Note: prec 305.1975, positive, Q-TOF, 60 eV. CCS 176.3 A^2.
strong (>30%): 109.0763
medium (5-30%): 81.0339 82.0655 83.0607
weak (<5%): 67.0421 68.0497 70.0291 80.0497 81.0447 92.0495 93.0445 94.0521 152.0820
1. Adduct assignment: [M+H]+
2. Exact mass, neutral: 304.1899
3. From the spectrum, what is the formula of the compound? C16H24N4O2
4. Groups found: urea; furan; pyrazole
5. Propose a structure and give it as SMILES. Cc1nn(C(C)(C)C)cc1C(C)NC(=O)NCc1ccco1
